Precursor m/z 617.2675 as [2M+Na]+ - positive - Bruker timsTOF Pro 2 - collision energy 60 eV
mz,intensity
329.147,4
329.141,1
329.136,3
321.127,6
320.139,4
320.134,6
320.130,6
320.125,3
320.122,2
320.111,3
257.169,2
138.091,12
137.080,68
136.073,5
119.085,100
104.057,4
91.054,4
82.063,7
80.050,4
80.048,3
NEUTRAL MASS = 297.1399
FORMULA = C15H23NO3S
FRAGMENTS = 136.073 C6H11NNaO+, 119.085 C9H11+, 91.054 C7H7+, 82.063 C3H9NNa+, 80.050 C5H6N+
DIAGNOSTIC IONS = 91.054 = benzyl/tropylium
SMILES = C(C)(C(=O)NC(C)C)S(=O)(=O)Cc1cc(C)ccc1C
